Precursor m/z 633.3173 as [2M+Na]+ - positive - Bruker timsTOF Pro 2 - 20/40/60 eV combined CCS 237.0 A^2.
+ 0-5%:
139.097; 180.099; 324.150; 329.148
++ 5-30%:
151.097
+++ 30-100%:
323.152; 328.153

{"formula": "C17H23NO4", "fragments": "328.153 C17H23NNaO4+; 180.099 C8H15NNaO2+", "smiles": "COc1cccc(C(C)CC(=O)N2CCC(C(=O)O)CC2)c1"}
